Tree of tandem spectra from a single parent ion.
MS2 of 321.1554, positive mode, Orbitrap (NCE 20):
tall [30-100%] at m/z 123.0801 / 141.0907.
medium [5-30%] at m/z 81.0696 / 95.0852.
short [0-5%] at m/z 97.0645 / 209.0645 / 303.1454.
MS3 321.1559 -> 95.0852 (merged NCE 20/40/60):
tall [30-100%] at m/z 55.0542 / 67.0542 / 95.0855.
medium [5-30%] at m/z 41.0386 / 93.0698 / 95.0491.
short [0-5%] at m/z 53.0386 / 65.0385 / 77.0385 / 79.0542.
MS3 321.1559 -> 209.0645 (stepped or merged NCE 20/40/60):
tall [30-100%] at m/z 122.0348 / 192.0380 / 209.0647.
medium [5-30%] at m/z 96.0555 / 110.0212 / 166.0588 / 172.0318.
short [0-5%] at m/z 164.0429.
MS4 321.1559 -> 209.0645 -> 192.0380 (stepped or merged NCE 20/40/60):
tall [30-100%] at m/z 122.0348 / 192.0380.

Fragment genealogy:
C15H21N4O4+ -(C8H10N4O4)-> C7H11+
Adduct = [M+H]+
Formula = C15H20N4O4
Smiles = Cn1ncc2c(=O)[nH]c(COC(=O)CCC3CCCCO3)nc21
